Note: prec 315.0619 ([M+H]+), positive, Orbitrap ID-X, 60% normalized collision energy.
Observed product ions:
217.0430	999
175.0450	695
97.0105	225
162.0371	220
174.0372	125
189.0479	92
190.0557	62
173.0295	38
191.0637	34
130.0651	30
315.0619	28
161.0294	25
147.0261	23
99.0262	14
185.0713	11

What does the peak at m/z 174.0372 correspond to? C10H8NS+
Anyone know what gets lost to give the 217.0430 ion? C5H6S
What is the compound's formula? C16H14N2OS2
What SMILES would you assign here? O=C(Cc1ccsc1)NCc1ccnc(-c2cccs2)c1
